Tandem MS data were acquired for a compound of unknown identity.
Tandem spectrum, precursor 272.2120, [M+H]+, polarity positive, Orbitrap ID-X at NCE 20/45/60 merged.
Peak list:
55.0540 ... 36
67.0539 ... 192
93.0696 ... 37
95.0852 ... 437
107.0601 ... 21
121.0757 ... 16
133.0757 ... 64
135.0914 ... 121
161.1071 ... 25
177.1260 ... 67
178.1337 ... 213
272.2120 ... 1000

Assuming [M+H]+, what neutral mass results? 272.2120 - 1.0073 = 271.2047 Da.
5 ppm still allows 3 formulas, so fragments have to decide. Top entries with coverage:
C17H25N3 -0.5 ppm, 100%
C7H23F2N9 +1.0 ppm, 27%
C14H26FN3O -4.7 ppm, 57%
Best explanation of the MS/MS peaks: C17H25N3 (-0.5 ppm, RDBE 7).
Can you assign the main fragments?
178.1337 C10H16N3+, loss of C7H10
177.1260 C10H15N3+, loss of C7H11
135.0914 C8H11N2+, loss of C9H15N
133.0757 C8H9N2+, loss of C9H17N
95.0852 C7H11+, loss of C10H15N3
93.0696 C7H9+, loss of C10H17N3
67.0539 C5H7+, loss of C12H19N3
55.0540 C4H7+, loss of C13H19N3
For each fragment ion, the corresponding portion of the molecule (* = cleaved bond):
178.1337 *N1CCN(c2ccc(N)cc2)CC1
177.1260 *N1CCN(c2ccc(N)cc2)CC1
95.0852 *C1CC2CCC1C2
93.0696 *C1CC2CCC1C2
The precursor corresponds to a C17H25N3 species with structure Nc1ccc(N2CCN(C3CC4CCC3C4)CC2)cc1.
